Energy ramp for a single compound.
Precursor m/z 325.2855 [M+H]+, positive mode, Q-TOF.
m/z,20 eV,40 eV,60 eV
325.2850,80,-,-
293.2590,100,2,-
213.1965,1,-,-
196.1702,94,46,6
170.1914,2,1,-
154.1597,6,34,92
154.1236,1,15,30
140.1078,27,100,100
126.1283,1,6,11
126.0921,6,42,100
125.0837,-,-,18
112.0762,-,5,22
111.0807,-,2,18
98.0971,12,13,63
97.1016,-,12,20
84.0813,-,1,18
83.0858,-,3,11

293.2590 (C18H33N2O+) rules the low-energy spectrum, and 126.0921 (C7H12NO+) rules the high-energy one.
fragments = 293.2590 C18H33N2O+, 196.1702 C12H22NO+, 154.1597 C10H20N+, 154.1236 C9H16NO+, 140.1078 C8H14NO+, 126.1283 C8H16N+, 126.0921 C7H12NO+, 125.0837 C7H11NO+
formula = C19H36N2O2
smiles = COCC1(CCNC(=O)N2CCC(CC(C)(C)C)C2(C)C)CC1
